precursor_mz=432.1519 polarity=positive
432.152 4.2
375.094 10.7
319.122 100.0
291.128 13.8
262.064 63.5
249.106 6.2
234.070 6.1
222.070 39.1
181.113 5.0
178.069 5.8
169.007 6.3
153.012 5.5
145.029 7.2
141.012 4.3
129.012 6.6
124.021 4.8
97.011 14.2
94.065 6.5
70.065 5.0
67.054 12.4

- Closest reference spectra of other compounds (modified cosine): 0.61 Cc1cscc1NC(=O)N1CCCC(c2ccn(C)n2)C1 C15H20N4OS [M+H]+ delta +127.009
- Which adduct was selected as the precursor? [M+H]+
- What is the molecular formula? C20H25N5O2S2
- What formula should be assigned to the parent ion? C20H26N5O2S2+
- Assign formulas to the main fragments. 375.094 C17H19N4O2S2+; 319.122 C15H19N4O2S+; 291.128 C14H19N4OS+; 262.064 C12H12N3O2S+; 222.070 C10H12N3OS+; 97.011 C5H5S+; 94.065 C6H8N+; 67.054 C5H7+
- Assigned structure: O=C(CSc1ccc(N2CCCC(C(=O)NC3CC3)C2)nn1)NCc1cccs1
- Compound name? N-CYCLOPROPYL-1-{6-[({[(THIOPHEN-2-YL)METHYL]CARBAMOYL}METHYL)SULFANYL]PYRIDAZIN-3-YL}PIPERIDINE-3-CARBOXAMIDE
- Instrument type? Orbitrap ID-X, MSn scans merged into one pseudo-MS2
- Collision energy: NCE 20/30/40/60 merged
